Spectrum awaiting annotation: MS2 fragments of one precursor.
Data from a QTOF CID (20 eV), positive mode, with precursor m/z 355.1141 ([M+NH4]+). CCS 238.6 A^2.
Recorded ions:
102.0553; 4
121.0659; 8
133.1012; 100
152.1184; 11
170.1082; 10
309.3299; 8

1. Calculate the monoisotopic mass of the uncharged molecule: 337.0806
2. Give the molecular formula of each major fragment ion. 133.1012 C10H13+
3. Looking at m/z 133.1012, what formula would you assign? C10H13+
4. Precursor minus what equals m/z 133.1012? C6H10N2O3S2
5. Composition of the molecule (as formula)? C16H19NO3S2
6. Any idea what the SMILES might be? Cc1cc(C)c(CNC(=O)c2sccc2S(C)(=O)=O)c(C)c1
